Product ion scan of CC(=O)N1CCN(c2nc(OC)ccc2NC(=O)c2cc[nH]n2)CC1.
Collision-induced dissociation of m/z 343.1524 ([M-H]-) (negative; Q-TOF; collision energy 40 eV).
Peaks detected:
m/z | rel_int | assignment
---: | ---: | ---:
134.0358 | 26 | C6H4N3O-
148.0517 | 71 | C7H6N3O-
174.0675 | 25 | C9H8N3O-
200.0341 | 49 | 
201.0424 | 100 | C9H5N4O2-
215.0576 | 21 | C10H7N4O2-
219.0889 | 59 | C10H11N4O2-
224.0578 | 19 | C11H6N5O-
233.1046 | 26 | C11H13N4O2-
234.1120 | 19 | 
244.0836 | 22 | C11H10N5O2-
328.1291 | 22 | C15H16N6O3-
CCS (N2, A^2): 183.4
